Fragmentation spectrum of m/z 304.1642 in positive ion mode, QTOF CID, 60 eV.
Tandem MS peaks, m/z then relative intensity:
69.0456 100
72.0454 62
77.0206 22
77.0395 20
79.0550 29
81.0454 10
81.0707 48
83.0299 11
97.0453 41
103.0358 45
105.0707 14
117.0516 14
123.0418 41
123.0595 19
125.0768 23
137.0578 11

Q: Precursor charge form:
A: [M+H]+
Q: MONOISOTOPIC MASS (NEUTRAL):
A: 303.1558
Q: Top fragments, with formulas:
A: 81.0707 C6H9+; 72.0454 C3H6NO+; 69.0456 C3H5N2+
Q: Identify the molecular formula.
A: C14H20F3N3O
Q: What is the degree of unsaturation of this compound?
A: 5
Q: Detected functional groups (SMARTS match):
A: amide; pyrazole; trifluoromethyl
Q: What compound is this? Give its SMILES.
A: FC(F)(F)CC1CCCCC1NC(=O)CCn1cccn1
